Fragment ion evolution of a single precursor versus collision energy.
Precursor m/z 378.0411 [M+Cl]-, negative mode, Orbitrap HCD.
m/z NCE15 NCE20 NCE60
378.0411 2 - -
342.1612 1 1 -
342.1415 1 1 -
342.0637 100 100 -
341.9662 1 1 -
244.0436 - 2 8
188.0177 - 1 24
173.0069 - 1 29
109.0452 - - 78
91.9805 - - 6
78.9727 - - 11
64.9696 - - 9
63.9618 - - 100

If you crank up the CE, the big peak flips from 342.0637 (C15H17FNO3S2-) to 63.9618 (O2S-).
1. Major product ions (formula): 342.0637 C15H17FNO3S2-, 188.0177 C10H6NOS-, 78.9727 HNO2S-, 63.9618 O2S-
2. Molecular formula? C15H18FNO3S2
3. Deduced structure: CC(O)(CNS(=O)(=O)Cc1cccc(F)c1)Cc1ccsc1
4. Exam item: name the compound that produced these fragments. 1-(3-fluorophenyl)-N-{2-hydroxy-2-[(thiophen-3-yl)methyl]propyl}methanesulfonamide
